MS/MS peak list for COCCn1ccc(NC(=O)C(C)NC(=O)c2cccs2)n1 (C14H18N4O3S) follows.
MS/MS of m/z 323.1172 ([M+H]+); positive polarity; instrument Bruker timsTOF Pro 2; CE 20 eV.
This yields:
* 110.072 = 4
* 110.990 = 11
* 142.098 = 100
* 154.033 = 31
* 182.028 = 14
* 323.115 = 3
Ion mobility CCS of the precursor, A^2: 176.7
